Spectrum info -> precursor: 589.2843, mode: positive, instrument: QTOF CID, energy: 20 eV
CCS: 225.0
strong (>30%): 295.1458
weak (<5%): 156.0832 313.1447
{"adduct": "[2M+H]+", "formula": "C15H19FN2O3", "precursor_ion": "C30H39F2N4O6+", "fragments": "295.1458 C15H20FN2O3+"}
